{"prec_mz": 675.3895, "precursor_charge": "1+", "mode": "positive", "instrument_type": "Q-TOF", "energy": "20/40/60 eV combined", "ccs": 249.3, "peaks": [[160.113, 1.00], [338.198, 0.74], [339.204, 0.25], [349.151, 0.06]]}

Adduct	[2M+H]+
Formula	C19H23N5O
Smiles	CN(Cc1cc(=O)n2nccc2[nH]1)C1CCCN(c2ccccc2)C1
